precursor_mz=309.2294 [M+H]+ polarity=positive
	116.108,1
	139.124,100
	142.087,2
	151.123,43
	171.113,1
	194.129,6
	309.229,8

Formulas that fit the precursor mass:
C14H33N2O3P (-2.5 ppm), C16H28N4O2 (+2.9 ppm), C15H33ClN2O2 (-3.0 ppm), C9H25FN10O (+7.9 ppm); 10 CHNOPSFCl formulas within 10 ppm
Composition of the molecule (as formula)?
C16H28N4O2
Molecular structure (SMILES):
CCc1nn(C)c(CC)c1CNC(=O)NCC1(C)CCCO1
MS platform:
Bruker timsTOF Pro 2
Energy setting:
20 eV
Collision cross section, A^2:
179.9
